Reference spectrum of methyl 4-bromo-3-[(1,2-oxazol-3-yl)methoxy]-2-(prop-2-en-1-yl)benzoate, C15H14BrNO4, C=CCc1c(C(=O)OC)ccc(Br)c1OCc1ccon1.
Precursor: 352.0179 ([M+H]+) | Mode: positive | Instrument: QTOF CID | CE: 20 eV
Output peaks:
352.019, 232 (C15H15BrNO4+)
319.993, 1000 (C14H11BrNO3+)
301.983, 29 (C14H9BrNO2+)
291.998, 114 (C13H11BrNO2+)
269.989, 165
254.966, 30 (C10H8BrO3+)
252.987, 46 (C11H10BrO2+)
251.967, 181 (C10H7BrNO2+)
250.971, 236 (C11H8BrO2+)
241.075, 67 (C14H11NO3+)
240.066, 39 (C14H10NO3+)
237.963, 54 (C10H7BrO2+)
213.079, 47 (C13H11NO2+)
212.072, 31 (C13H10NO2+)
173.049, 39
CCS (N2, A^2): 163.4
